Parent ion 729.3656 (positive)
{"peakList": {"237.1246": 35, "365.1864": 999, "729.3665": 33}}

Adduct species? [2M+H]+
Which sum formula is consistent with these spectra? C22H24N2O3
Which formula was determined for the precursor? C44H49N4O6+
Enter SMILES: CN(C)C(=O)c1cccc(C(=O)N2CCOC3(CCc4ccccc43)C2)c1
Instrument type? Bruker timsTOF Pro 2
Which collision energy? 20 eV
CCS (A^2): 265.2
